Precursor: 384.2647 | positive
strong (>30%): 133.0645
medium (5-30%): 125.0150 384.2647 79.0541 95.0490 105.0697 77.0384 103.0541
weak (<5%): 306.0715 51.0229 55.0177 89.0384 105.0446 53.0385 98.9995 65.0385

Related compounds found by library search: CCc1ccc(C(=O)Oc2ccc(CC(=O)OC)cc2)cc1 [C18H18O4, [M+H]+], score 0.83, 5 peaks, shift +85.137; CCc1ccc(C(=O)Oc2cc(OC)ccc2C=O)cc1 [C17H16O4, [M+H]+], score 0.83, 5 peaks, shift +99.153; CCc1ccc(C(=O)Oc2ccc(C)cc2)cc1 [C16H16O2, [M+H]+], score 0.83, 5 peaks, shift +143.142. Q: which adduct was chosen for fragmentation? [M+H]+. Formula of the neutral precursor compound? C23H33N3O2. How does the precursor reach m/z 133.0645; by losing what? C14H25N3O. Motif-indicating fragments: 77.0384 = phenyl. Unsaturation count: 9. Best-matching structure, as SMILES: CN1CCN(CC#CCOC2CCN(Cc3ccc4c(c3)CCO4)CC2)CC1. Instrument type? Orbitrap ID-X, MSn scans merged into one pseudo-MS2. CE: stepped or merged NCE 20/30/40/60.
